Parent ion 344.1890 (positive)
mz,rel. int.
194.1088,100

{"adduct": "[M+H]+", "formula": "C18H22FN5O", "precursor_ion": "C18H23FN5O+", "fragments": "194.1088 C10H13FN3+", "smiles": "Fc1cncnc1N1CCC(COc2cc(C3CCC3)ncn2)CC1", "instrument": "Orbitrap ID-X", "collision_energy": "NCE 20"}
